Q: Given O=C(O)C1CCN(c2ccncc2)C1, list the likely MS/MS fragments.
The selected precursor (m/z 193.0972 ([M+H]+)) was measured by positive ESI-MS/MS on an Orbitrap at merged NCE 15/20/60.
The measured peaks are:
- over 30%: 107.0600	193.0970
- 5 to 30%: 80.0491	147.0914
- up to 5%: 79.0413	108.0678
